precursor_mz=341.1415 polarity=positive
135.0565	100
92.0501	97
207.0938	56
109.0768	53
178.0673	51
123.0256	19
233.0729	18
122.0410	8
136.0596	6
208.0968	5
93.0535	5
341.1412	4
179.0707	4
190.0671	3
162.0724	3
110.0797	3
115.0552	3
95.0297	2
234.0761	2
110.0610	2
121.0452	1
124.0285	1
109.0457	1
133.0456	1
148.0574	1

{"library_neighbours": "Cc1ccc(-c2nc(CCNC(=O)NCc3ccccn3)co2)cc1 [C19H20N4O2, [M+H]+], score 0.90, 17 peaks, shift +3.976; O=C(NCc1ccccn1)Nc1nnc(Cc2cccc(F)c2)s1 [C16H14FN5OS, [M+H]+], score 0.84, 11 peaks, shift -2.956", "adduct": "[M+H]+", "formula": "C18H17FN4O2", "smiles": "O=C(NCCc1coc(-c2ccc(F)cc2)n1)NCc1ccccn1", "instrument": "Bruker timsTOF Pro 2", "collision_energy": "stepped 20/40/60 eV", "ccs": "175.2"}
